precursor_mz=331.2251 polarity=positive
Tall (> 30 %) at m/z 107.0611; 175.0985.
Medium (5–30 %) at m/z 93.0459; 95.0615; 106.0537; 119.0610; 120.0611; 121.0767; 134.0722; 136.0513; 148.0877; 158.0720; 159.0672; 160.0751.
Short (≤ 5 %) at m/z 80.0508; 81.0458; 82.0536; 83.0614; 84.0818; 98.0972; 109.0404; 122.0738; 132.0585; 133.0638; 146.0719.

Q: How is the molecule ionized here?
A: [M+H]+
Q: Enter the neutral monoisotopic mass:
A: 330.2168
Q: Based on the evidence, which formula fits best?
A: C17H26N6O
Q: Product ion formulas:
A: 175.0985 C9H11N4+; 159.0672 C8H7N4+; 136.0513 C6H6N3O+; 121.0767 C7H9N2+; 119.0610 C7H7N2+; 107.0611 C6H7N2+; 95.0615 C5H7N2+; 93.0459 C5H5N2+
Q: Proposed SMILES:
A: c1cnc(C(NC(=O)N2CCCC(C)(C)C2)c2nccn2C)n1C
Q: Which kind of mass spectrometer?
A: Bruker timsTOF Pro 2
Q: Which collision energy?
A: 60 eV
Q: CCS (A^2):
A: 181.0
